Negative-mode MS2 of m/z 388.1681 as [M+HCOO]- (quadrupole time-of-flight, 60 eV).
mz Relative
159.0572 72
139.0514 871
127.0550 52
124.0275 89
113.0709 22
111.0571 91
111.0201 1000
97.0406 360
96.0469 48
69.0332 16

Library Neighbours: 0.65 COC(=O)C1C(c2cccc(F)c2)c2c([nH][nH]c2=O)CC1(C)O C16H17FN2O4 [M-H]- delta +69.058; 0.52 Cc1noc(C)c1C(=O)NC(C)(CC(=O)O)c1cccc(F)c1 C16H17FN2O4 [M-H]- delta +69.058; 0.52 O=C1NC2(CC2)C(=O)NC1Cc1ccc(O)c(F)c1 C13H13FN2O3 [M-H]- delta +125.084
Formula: C19H22FN3O2
Fragments: 159.0572 C6H8FN2O2-; 139.0514 C6H7N2O2-; 127.0550 C10H7-; 124.0275 C5H4N2O2-; 111.0201 C4H3N2O2-; 97.0406 C4H5N2O-
Rdbe: 10
Smiles: CC(NC(=O)NC1CC1c1ccc2ccccc2c1)C(=O)NCCF
